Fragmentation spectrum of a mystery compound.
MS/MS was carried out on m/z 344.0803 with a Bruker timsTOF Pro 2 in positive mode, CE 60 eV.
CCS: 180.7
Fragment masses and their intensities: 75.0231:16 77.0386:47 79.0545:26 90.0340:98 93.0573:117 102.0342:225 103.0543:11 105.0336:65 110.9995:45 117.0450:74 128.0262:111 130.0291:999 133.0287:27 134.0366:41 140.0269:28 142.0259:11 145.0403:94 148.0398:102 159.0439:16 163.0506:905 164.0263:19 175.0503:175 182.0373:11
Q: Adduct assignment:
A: [M+H]+
Q: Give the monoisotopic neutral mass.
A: 343.0724
Q: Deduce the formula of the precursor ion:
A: C17H15ClN3O3+
Q: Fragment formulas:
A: 163.0506 C8H7N2O2+, 130.0291 C8H4NO+, 102.0342 C7H4N+
Q: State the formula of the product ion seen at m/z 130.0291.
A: C8H4NO+
Q: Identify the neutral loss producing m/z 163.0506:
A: C9H8ClNO
Q: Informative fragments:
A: 77.0386 = phenyl
Q: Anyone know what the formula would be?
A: C17H14ClN3O3
Q: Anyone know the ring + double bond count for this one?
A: 12
Q: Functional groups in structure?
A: amide, benzene ring, aryl chloride
Q: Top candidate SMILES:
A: O=C(CCn1[nH]c(=O)c2ccccc2c1=O)Nc1cccc(Cl)c1
